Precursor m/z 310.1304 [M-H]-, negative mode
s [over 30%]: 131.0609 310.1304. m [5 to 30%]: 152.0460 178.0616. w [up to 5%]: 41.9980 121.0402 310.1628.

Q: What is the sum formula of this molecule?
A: C16H17N5O2
Q: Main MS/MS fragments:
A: 178.0616 C8H8N3O2-; 152.0460 C6H6N3O2-; 131.0609 C8H7N2-
Q: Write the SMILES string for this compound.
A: Cc1nc2ccccc2n1C1CN(c2cc(=O)n(C)c(=O)[nH]2)C1
Q: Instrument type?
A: Orbitrap ID-X
Q: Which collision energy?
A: 20% (normalized)
